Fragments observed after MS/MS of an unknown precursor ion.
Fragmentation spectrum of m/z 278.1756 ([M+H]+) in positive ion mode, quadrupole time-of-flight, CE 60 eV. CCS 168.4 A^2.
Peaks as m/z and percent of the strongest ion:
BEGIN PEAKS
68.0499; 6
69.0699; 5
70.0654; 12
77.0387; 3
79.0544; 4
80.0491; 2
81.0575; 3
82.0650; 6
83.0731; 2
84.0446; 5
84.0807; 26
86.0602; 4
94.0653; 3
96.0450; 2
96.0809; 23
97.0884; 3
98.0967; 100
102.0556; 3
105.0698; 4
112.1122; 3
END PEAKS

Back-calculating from [M+H]+, 278.1756 - 1.0073 yields a neutral mass of 277.1683 Da.
8 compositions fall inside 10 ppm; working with C16H23NO3 (+1.9 ppm; RDBE 6).
Identify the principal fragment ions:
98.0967 C6H12N+, loss of C10H12O3
96.0809 C6H10N+, loss of C10H14O3
84.0807 C5H10N+, loss of C11H14O3; tetrahydropyridinium (piperidine type)
84.0446 C4H6NO+, loss of C12H18O2
82.0650 C5H8N+, loss of C11H16O3
70.0654 C4H8N+, loss of C12H16O3
68.0499 C4H6N+, loss of C12H18O3
Structural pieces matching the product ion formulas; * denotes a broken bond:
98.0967 *CN1CCC(*)CC1
96.0809 *CN1CCC(*)CC1
84.0807 *C1CCN(*)CC1
82.0650 *C1CCN(*)CC1
Structure: Cc1cccc(C)c1OC1CCN(CCC(=O)O)CC1 (C16H23NO3).
